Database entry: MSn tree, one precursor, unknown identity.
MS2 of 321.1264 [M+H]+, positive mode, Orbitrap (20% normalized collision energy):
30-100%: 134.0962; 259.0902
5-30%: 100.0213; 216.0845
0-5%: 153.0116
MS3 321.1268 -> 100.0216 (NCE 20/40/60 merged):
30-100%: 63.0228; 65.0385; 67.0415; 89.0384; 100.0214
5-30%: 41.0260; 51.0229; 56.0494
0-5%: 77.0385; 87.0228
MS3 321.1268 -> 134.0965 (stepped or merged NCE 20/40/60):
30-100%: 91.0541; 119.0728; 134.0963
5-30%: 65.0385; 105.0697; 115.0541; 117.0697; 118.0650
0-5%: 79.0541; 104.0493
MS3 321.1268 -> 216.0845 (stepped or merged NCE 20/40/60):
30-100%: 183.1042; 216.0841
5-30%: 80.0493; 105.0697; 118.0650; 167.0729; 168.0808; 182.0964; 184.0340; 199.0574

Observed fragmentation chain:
C16H21N2O3S+ -(C12H15NO3)-> C4H6NS+
C16H21N2O3S+ -(C7H9NO3S)-> C9H12N+
1. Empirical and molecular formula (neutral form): C16H20N2O3S
2. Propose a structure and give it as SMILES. Cc1ccc(C(CNC(=O)Nc2cccs2)OCCO)cc1
